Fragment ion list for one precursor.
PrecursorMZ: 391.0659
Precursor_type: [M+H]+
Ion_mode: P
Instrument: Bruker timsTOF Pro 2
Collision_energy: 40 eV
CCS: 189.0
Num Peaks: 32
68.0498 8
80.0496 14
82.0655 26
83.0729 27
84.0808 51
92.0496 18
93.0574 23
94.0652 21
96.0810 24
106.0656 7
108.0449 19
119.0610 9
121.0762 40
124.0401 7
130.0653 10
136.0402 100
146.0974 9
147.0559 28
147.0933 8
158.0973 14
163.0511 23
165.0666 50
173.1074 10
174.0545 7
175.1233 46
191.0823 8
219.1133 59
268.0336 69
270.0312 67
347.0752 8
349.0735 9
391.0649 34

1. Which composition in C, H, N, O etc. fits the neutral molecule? C18H19BrN2O3
2. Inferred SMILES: O=C(O)c1cccnc1CN1CCC(Oc2cccc(Br)c2)CC1
